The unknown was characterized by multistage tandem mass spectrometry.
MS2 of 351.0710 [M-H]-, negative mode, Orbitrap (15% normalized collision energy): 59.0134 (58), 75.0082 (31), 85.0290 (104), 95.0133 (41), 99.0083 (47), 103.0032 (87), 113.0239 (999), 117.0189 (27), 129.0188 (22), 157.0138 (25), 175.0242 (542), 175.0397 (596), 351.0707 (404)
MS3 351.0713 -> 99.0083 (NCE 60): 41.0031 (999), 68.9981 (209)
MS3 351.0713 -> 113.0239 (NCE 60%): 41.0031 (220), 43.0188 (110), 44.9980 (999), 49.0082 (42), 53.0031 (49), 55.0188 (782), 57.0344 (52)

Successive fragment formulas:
C16H15O9- -(C12H12O6)-> C4H3O3-
C16H15O9- -(C11H10O6)-> C5H5O3-
Anyone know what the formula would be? C16H16O9
Based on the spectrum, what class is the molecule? Coumarin glycosides
SMILES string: Cc1cc(=O)oc2cc(OC3OC(C(=O)O)C(O)C(O)C3O)ccc12
Name: 4-Methylumbelliferylglucuronide
